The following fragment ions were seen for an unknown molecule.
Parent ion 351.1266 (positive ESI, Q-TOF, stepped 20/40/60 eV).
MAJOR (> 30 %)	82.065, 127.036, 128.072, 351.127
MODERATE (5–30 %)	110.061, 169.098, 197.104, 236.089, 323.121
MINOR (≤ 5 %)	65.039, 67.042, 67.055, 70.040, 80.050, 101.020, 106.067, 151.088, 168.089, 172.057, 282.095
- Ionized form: [M+H]+
- What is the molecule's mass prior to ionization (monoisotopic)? 350.1190
- Assign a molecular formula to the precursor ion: C16H17F2N4O3+
- Assign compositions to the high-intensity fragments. 236.089 C13H12F2NO+; 197.104 C8H13N4O2+; 128.072 C6H10NO2+; 127.036 C7H5F2+; 82.065 C5H8N+
- Determine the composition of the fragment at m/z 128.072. C6H10NO2+
- Identify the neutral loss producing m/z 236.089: C3H5N3O2
- Top-ranked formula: C16H16F2N4O3
- How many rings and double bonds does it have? 10
- Does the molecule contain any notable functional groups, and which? carboxylic acid; amide; benzene ring; aryl fluoride
- What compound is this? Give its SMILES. O=C(Cc1cc(F)ccc1F)NC1CC(C(=O)O)CC1n1ccnn1
